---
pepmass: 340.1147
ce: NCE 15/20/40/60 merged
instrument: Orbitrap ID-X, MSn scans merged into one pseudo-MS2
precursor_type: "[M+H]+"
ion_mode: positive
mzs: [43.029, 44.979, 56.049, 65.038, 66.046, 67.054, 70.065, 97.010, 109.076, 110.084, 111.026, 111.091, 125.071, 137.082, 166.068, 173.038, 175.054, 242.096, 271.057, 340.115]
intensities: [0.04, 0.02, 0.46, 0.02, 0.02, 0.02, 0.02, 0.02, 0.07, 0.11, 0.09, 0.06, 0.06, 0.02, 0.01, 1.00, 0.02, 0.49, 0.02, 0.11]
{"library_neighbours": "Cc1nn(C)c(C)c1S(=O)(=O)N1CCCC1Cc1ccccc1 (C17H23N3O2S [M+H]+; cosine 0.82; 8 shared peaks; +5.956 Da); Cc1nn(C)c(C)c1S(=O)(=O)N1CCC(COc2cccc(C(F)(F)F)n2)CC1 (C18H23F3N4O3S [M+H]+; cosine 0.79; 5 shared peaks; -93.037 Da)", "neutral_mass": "339.1075", "formula": "C15H21N3O2S2", "smiles": "Cc1nn(C)c(C)c1S(=O)(=O)N(CCc1cccs1)C1CC1"}
